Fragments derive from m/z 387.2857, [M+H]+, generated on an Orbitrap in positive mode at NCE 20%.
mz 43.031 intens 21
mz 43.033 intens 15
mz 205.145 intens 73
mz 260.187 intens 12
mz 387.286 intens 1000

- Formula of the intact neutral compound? C21H34N6O
- Index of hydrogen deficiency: 8
- What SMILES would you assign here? Cc1nc(N2CCCC2)cc(N2CCN(CC(=O)N3CCCCCC3)CC2)n1
- Name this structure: 1-(azepan-1-yl)-2-{4-[2-methyl-6-(pyrrolidin-1-yl)pyrimidin-4-yl]piperazin-1-yl}ethan-1-one
